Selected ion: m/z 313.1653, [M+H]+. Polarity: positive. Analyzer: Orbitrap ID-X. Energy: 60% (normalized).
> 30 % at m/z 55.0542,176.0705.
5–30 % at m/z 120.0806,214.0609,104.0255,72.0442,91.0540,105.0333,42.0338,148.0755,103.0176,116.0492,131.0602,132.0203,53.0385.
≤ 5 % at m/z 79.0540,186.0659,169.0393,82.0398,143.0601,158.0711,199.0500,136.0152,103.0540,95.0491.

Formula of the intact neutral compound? C17H20N4O2. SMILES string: CN(C)C(=O)c1ccc(C(=O)Nc2cnn(CC3CC3)c2)cc1.
